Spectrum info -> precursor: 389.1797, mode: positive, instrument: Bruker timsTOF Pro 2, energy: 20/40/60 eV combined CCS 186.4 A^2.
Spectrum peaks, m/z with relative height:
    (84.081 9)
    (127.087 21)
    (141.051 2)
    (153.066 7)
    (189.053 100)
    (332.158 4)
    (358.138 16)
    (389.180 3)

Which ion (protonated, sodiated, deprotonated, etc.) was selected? [M+H]+. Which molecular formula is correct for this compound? C17H23F3N4O3. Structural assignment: CNC(=O)NC1CCN(C(=O)NCc2ccc(OC)cc2C(F)(F)F)CC1.
